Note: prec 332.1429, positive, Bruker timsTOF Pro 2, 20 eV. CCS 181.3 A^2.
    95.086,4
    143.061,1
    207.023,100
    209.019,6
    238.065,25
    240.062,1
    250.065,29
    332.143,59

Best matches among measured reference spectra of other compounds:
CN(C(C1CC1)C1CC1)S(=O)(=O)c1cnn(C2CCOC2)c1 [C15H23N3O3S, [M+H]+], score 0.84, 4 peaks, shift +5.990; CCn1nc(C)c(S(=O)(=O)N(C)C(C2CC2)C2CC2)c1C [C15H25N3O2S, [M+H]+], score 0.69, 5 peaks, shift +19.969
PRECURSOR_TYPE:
[M+H]+
Which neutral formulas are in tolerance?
C17H21N3O2S (+0.5 ppm), C9H25N5O4S2 (+2.5 ppm), C9H20ClF2N7O2 (+6.4 ppm), C13H22F4NO2P (+9.6 ppm); 53 CHNOPSFCl formulas within 10 ppm
Molecular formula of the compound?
C17H21N3O2S
Hydrogen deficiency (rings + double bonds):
9
Inferred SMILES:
CN(C(C1CC1)C1CC1)S(=O)(=O)c1cnn(-c2ccccc2)c1
